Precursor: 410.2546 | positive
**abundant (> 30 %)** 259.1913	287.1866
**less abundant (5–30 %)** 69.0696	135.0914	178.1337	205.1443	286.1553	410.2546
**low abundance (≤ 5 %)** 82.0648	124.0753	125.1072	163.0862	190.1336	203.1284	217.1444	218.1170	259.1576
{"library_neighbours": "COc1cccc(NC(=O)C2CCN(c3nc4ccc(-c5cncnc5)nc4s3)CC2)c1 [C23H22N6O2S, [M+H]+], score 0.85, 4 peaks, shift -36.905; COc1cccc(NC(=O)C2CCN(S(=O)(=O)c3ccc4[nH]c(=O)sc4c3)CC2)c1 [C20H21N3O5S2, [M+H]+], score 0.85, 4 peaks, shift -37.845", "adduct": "[M+H]+", "neutral_mass": "409.2478", "formula": "C23H31N5O2", "groups": "amide; methoxy; benzene ring; piperidine; pyrimidine", "smiles": "COc1ccccc1NC(=O)C1CCN(c2cnc(N3CCCCCC3)nc2)CC1", "name": "1-[2-(AZEPAN-1-YL)PYRIMIDIN-5-YL]-N-(2-METHOXYPHENYL)PIPERIDINE-4-CARBOXAMIDE", "instrument": "Orbitrap ID-X", "collision_energy": "NCE 45"}
